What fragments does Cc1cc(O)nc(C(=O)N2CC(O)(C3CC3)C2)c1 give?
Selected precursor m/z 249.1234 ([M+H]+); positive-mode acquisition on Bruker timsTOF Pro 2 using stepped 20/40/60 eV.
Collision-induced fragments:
108.045	100	C6H6NO+
136.040	63	C7H6NO2+
249.124	32	C13H17N2O3+
80.050	14	C5H6N+
231.113	11	C13H15N2O2+
163.051	7	C8H7N2O2+
126.056	3	C6H8NO2+
154.050	3
214.087	3	C13H12NO2+
96.081	2	C6H10N+
CCS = 158.1
